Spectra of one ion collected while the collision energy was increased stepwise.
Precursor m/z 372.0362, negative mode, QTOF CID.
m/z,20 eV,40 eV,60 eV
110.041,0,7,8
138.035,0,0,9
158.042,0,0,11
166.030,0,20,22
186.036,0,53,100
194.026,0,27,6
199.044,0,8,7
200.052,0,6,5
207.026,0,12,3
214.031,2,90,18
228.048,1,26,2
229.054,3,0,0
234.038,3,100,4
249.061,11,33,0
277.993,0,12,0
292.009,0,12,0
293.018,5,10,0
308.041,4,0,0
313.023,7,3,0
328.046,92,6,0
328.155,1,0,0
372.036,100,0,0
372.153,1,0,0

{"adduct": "[M-H]-", "fragments": "328.046 C14H12F2NO4S-; 292.009 C13H7FNO4S-", "formula": "C15H13F2NO6S", "name": "5-fluoro-2-(2-fluoro-4,5-dimethoxybenzenesulfonamido)benzoic acid", "smiles": "COc1cc(F)c(S(=O)(=O)Nc2ccc(F)cc2C(=O)O)cc1OC"}
